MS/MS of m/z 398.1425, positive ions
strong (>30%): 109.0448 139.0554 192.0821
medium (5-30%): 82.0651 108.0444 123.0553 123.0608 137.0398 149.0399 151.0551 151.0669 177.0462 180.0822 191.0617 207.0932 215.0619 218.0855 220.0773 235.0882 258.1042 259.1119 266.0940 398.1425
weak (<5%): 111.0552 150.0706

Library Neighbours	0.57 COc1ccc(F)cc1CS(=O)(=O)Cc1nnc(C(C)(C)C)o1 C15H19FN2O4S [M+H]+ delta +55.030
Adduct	[M+H]+
Neutral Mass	397.1350
Formula	C20H17F2N5O2
Fragments	191.0617 C10H8FN2O+, 177.0462 C9H6FN2O+, 151.0669 C8H8FN2+, 139.0554 C8H8FO+, 137.0398 C8H6FO+, 123.0608 C8H8F+, 111.0552 C5H7N2O+, 109.0448 C7H6F+
Smiles	Cc1c(-c2nc(Cc3cccc(F)c3)no2)nnn1CCOc1ccc(F)cc1
Instrument	Orbitrap ID-X
Collision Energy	NCE 20%
